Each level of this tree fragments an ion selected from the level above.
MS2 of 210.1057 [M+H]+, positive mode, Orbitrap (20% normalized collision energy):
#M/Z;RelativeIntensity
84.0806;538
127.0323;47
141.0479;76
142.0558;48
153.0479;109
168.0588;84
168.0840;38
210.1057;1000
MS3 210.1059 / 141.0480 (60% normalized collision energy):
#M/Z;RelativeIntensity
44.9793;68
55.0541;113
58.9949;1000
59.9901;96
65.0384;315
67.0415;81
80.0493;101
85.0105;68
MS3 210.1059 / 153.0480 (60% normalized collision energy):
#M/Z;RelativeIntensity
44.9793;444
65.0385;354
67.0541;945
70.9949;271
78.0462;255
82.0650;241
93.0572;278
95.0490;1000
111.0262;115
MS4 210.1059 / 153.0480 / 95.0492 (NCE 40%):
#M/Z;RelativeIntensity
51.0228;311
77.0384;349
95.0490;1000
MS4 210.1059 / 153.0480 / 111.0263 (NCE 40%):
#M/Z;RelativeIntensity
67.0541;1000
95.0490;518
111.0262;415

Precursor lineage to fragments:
C10H16N3S+, minus C4H7N gives C6H9N2S+
C10H16N3S+, minus C3H7N gives C7H9N2S+, minus CH2N2 gives C6H7S+
1. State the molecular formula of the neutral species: C10H15N3S
2. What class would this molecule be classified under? Organoheterocyclic compounds > Azepines
3. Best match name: Talipexole
4. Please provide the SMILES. C=CCN1CCc2nc(N)sc2CC1
